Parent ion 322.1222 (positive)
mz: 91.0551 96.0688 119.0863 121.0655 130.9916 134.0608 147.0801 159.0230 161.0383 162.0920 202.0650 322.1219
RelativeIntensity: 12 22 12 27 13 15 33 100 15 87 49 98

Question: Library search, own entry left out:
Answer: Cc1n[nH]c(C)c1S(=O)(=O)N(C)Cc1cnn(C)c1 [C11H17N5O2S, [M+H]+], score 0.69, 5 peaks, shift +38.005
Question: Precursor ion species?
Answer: [M+H]+
Question: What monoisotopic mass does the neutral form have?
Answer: 321.1147
Question: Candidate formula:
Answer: C15H19N3O3S
Question: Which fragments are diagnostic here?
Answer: 91.0551 = benzyl/tropylium
Question: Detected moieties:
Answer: sulfonamide, benzene ring, pyrazole
Question: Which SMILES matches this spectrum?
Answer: c12ccc(C)cc1CN(S(=O)(=O)c1cnn(CC)c1)CCO2
Question: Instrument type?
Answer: Bruker timsTOF Pro 2
Question: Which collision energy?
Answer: 20/40/60 eV combined
Question: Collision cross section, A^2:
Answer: 168.8
